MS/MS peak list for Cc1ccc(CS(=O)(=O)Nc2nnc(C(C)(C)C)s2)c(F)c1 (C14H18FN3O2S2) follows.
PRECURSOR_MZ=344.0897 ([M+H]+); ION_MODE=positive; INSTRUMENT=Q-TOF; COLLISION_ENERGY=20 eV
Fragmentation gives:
m/z 123.061 | intensity 0.79 | ann C8H8F+; m/z 158.075 | intensity 0.11; m/z 280.128 | intensity 1.00; m/z 344.090 | intensity 0.12 | ann C14H19FN3O2S2+
CCS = 171.8
